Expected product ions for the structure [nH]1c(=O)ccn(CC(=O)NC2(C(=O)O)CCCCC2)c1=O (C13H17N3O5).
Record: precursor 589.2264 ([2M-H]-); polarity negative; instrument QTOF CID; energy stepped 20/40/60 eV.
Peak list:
(111.0193, 38)[C4H3N2O2-] (142.0872, 67)[C7H12NO2-] (151.0146, 33)[C6H3N2O3-] (168.0667, 41)[C8H10NO3-] (207.1146, 240) (251.1041, 201) (294.1106, 1000)[C13H16N3O5-]
Ion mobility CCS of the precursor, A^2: 234.6
